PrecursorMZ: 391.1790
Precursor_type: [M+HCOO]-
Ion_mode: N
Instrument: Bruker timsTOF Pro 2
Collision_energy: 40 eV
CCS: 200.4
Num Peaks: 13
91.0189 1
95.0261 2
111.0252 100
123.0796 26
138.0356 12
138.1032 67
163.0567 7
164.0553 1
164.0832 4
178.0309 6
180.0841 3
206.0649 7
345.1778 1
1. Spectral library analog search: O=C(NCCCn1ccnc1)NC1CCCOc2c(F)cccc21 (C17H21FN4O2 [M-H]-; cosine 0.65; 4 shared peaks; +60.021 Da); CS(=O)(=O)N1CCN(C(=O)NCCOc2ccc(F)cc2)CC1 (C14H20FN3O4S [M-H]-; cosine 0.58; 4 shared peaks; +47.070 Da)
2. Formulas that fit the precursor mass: C18H23FN4O2 (+0.8 ppm), C18H32ClO2P (-5.9 ppm), C13H26N6O3S (+6.0 ppm), C19H32Cl2O (-6.4 ppm); 42 CHNOPSFCl formulas within 10 ppm
3. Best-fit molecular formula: C18H23FN4O2
4. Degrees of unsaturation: 9
5. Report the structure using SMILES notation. CC(C)c1nn(C)cc1NC(=O)NC1CCCOc2cc(F)ccc21
